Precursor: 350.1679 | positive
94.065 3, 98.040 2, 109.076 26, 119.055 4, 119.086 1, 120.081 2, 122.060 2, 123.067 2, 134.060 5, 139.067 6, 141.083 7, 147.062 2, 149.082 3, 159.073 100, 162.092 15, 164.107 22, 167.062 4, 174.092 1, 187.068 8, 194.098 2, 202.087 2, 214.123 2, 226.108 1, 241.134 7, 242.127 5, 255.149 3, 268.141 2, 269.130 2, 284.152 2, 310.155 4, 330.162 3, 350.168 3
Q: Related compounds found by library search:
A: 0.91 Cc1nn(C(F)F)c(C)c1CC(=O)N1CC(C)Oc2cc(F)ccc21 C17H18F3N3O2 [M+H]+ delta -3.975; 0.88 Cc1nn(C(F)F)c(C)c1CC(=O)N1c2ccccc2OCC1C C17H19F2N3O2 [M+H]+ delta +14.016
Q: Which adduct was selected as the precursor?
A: [M+H]+
Q: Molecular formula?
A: C18H21F2N3O2
Q: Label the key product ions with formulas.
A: 164.107 C10H14NO+, 159.073 C7H9F2N2+, 109.076 C6H9N2+
Q: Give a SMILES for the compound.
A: C(C(=O)N1CC(C)Oc2cc(C)ccc21)c1c(C)nn(C(F)F)c1C
Q: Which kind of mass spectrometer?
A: Bruker timsTOF Pro 2
Q: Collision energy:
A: 40 eV
Q: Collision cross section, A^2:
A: 182.2
